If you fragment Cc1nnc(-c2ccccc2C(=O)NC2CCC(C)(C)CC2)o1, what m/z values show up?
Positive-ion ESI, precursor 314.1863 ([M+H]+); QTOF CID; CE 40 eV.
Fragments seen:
187.051:1.000 (C10H7N2O2+);
130.030:0.252 (C8H4NO+);
105.034:0.133 (C7H5O+);
146.024:0.090;
90.034:0.085 (C6H4N+);
160.040:0.077;
186.067:0.061 (C10H8N3O+);
162.067:0.031 (C8H8N3O+)
